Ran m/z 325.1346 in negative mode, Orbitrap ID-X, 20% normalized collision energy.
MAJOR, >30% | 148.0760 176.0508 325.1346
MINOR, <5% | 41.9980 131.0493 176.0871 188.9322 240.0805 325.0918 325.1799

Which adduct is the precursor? [M-H]-
What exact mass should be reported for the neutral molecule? 326.1431
State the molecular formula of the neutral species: C19H19FN2O2
From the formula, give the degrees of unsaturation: 11
Which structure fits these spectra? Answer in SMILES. O=C(CCc1ccccc1)NC1CC(=O)N(c2ccc(F)cc2)C1
